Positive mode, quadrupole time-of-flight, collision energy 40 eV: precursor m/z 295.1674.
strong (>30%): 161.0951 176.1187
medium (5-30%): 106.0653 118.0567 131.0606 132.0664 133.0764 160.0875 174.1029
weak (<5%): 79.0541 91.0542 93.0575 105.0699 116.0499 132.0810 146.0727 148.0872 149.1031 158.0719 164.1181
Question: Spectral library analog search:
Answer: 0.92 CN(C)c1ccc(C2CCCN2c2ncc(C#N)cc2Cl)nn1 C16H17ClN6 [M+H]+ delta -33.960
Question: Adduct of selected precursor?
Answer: [M+H]+
Question: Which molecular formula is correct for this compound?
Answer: C16H18N6
Question: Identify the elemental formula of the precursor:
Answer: C16H19N6+
Question: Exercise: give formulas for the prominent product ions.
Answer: 176.1187 C10H14N3+, 174.1029 C10H12N3+, 161.0951 C9H11N3+, 160.0875 C9H10N3+, 146.0727 C8H8N3+, 133.0764 C8H9N2+, 132.0810 C9H10N+, 131.0606 C8H7N2+
Question: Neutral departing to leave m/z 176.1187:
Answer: C6H5N3
Question: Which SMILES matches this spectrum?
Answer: CN(C)c1ccc(C2CCCN2c2ncccc2C#N)nn1
Question: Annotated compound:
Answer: 2-{2-[6-(dimethylamino)pyridazin-3-yl]pyrrolidin-1-yl}pyridine-3-carbonitrile
